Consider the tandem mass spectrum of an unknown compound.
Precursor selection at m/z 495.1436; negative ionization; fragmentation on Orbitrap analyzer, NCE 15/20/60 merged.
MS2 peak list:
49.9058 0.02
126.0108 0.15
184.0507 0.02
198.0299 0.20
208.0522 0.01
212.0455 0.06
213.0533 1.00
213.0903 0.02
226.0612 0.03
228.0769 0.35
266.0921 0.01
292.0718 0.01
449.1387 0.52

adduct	[M+HCOO]-
formula	C24H23ClN4O3
smiles	COc1cc2ncc(C#N)c(N3CCC(C(=O)Nc4cccc(Cl)c4)CC3)c2cc1OC
name	N-(3-CHLOROPHENYL)-1-(3-CYANO-6,7-DIMETHOXYQUINOLIN-4-YL)PIPERIDINE-4-CARBOXAMIDE
